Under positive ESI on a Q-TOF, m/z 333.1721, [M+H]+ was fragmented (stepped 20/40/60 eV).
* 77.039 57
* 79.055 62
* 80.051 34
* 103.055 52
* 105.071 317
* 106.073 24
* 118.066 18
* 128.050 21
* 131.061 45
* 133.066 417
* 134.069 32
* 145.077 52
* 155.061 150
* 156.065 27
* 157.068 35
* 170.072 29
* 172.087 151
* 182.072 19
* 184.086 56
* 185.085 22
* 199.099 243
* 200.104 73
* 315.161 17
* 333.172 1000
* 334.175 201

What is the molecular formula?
C20H20N4O
Fragment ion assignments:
199.099 C11H11N4+, 172.087 C10H10N3+, 155.061 C10H7N2+, 133.066 C9H9O+, 105.071 C8H9+
Any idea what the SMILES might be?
Cc1cc(C)cc(C(=O)N2CCc3nc[nH]c3C2c2cccnc2)c1
